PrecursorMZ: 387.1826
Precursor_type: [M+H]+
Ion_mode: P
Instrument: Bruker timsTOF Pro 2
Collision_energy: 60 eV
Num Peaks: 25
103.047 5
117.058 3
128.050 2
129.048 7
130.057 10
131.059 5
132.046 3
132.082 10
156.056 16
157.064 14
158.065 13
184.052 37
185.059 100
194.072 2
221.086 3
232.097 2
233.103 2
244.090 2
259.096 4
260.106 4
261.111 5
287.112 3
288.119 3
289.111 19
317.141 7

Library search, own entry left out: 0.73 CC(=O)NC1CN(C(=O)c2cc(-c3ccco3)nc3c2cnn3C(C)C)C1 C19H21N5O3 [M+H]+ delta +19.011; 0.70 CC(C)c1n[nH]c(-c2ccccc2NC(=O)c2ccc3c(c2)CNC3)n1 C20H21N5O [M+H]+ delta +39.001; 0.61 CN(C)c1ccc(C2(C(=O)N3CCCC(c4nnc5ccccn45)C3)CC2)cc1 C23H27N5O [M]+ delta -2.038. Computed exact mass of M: 386.1743. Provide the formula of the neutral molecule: C23H22N4O2. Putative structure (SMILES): CC(C)n1ncc2c(C(=O)N3CCCc4ccccc43)cc(-c3ccco3)nc21.
